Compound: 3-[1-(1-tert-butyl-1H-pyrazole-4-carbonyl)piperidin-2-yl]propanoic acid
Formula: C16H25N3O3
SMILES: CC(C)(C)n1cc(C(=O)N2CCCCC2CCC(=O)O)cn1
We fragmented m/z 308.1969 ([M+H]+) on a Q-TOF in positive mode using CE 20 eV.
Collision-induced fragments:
	[95.025,0.30] <C4H3N2O+>
	[140.108,0.47] <C8H14NO+>
	[151.087,1.00] <C8H11N2O+>
	[158.119,0.04] <C8H16NO2+>
	[252.135,0.07] <C12H18N3O3+>
	[308.197,0.81] <C16H26N3O3+>
